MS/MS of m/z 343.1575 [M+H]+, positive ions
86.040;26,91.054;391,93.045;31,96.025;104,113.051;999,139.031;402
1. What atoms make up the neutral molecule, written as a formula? C18H19FN4O2
2. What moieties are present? lactam, urea, benzene ring, pyridine, aryl fluoride
3. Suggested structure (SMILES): O=C(NCC1CC(=O)N(Cc2ccccc2)C1)Nc1ccncc1F
4. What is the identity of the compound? 3-[(1-benzyl-5-oxopyrrolidin-3-yl)methyl]-1-(3-fluoropyridin-4-yl)urea
5. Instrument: Bruker timsTOF Pro 2
6. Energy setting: 60 eV
7. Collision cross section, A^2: 176.0
